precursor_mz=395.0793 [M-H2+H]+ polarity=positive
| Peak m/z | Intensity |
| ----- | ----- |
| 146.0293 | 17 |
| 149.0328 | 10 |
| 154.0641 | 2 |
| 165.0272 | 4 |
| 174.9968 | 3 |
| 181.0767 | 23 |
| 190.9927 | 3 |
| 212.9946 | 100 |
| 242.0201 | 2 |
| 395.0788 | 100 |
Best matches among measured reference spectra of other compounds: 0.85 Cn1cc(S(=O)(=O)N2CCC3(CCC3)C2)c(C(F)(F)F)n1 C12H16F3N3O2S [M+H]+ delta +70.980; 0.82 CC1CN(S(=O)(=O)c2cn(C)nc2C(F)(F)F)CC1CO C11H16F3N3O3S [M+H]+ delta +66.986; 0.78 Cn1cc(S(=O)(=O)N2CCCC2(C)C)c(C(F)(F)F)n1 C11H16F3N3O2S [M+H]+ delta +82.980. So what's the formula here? C17H15F3N4O2S. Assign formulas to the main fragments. 212.9946 C5H4F3N2O2S+; 174.9968 C5H4FN2O2S+; 149.0328 C5H4F3N2+. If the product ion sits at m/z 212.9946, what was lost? C12H10N2. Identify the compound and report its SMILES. Cn1cc(S(=O)(=O)N2CC=C(c3ccc(C#N)cc3)CC2)c(C(F)(F)F)n1. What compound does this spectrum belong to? 4-(1-{[1-methyl-3-(trifluoromethyl)-1H-pyrazol-4-yl]sulfonyl}-1,2,3,6-tetrahydropyridin-4-yl)benzonitrile. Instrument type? Bruker timsTOF Pro 2. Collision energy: stepped 20/40/60 eV. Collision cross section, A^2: 189.2.
